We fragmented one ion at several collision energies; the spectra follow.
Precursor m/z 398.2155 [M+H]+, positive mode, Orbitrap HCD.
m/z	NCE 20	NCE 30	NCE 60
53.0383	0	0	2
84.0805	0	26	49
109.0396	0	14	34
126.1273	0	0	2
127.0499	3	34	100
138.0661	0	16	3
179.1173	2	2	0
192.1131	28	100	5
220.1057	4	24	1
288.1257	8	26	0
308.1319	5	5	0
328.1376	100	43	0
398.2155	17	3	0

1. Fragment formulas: 328.1376 C14H17F3N5O+; 288.1257 C14H15FN5O+; 220.1057 C9H13F3N3+; 192.1131 C10H14N3O+; 138.0661 C6H8N3O+; 109.0396 C5H5N2O+; 84.0805 C5H10N+
2. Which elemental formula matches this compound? C19H26F3N5O
3. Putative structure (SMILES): CCC(CC)n1nc(C)cc1C(=O)N1CCCC(n2ccc(C(F)(F)F)n2)C1
